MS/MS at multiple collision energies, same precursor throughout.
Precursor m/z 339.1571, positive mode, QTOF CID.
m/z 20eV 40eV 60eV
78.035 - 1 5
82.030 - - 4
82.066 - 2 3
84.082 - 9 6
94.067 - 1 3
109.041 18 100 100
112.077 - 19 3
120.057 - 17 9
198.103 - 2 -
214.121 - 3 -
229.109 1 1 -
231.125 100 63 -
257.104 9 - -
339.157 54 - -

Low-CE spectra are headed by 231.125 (C12H15N4O+); high-CE spectra are headed by 109.041 (C5H5N2O+).
Question: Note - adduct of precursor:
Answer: [M+H]+
Question: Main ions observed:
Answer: 231.125 C12H15N4O+, 120.057 C6H6N3+, 112.077 C6H10NO+, 109.041 C5H5N2O+
Question: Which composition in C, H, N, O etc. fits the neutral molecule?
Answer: C17H18N6O2
Question: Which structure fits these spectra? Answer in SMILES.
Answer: Cc1[nH]ncc1C(=O)N1CCC(c2nc(-c3ccccn3)no2)CC1
